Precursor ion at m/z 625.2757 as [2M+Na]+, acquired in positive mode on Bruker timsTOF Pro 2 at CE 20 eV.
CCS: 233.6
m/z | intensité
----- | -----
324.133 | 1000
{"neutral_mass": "301.1426", "formula": "C16H19N3O3", "fragments": "324.133 C16H19N3NaO3+"}
